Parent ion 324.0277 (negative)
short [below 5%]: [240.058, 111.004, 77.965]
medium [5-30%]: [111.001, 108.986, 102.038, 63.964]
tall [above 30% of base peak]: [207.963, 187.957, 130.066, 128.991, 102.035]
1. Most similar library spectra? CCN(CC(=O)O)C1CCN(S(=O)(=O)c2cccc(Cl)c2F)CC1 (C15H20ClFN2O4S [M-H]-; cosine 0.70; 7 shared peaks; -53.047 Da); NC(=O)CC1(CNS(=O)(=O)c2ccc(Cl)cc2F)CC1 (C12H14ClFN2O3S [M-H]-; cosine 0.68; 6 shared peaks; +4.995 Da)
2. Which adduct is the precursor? [M-H]-
3. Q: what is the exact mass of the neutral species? 325.0340
4. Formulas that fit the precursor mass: C8H12F5N3OS2 (+2.4 ppm), C9H9F2N3O8 (-2.4 ppm), C15H13ClFNO2S (+3.1 ppm), C9H13F5NO2PS (+7.7 ppm); 91 CHNOPSFCl formulas within 10 ppm
5. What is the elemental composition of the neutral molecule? C15H13ClFNO2S
6. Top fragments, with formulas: 187.957 C6H3ClNO2S-, 128.991 C6H3ClF-, 102.035 C7H4N-
7. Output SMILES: O=S(=O)(NC1CCc2ccccc21)c1ccc(Cl)cc1F
8. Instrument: Bruker timsTOF Pro 2
9. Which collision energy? 40 eV
10. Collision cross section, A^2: 170.1
